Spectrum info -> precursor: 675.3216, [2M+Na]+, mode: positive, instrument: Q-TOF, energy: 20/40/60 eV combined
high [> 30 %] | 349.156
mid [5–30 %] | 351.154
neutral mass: 326.1664
formula: C16H26N2O3S
